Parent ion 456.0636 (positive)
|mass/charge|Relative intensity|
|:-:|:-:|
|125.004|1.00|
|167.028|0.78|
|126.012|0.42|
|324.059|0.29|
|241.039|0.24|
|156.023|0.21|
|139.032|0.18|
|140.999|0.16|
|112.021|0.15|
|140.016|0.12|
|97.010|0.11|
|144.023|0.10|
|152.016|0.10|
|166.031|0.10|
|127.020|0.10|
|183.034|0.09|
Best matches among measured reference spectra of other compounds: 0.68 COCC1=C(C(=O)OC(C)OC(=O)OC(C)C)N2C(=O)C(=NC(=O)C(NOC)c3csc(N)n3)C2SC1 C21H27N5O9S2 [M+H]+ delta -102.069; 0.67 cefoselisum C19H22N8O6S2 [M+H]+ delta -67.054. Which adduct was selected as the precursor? [M+H]+. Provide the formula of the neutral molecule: C16H17N5O7S2. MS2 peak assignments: 167.028 C7H7N2OS+; 126.012 C4H4N3S+; 125.004 C4H3N3S+. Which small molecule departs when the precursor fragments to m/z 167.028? C9H11N3O6S. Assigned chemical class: Organoheterocyclic compounds > Lactams > Beta lactams. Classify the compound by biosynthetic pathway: Amino acids and Peptides; β-lactams; Cephalosporins. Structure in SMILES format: n1c(C(=NOC)C(=O)NC2C(=O)N3C(C(=O)O)=C(COC(C)=O)CSC23)csc1N. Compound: cefotaxime. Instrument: Orbitrap ID-X. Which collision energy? stepped or merged NCE 15/20/60.
